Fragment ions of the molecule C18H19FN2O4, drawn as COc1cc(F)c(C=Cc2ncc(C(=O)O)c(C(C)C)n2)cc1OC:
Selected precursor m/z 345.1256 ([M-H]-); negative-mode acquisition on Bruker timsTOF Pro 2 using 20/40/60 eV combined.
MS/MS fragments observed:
abundant (over 30%) at m/z 273.105 301.136.
less abundant (5 to 30%) at m/z 223.051 229.042 237.067 238.075 286.113 345.127.
